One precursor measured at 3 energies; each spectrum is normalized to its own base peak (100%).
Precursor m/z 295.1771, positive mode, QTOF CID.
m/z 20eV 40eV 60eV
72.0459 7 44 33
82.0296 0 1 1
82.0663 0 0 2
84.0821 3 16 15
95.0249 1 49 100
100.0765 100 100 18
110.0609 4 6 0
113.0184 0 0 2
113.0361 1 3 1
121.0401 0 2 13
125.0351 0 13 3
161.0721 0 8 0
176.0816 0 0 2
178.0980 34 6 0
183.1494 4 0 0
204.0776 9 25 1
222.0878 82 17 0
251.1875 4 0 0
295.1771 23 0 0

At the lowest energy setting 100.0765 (C5H10NO+) is the base peak; at the highest, 95.0249 (C4H3N2O+) is.
- Precursor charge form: [M+H]+
- What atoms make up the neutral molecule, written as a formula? C14H22N4O3
- Identify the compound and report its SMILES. CCN(CC)C(=O)N1CCC(n2ccc(C(=O)O)n2)CC1
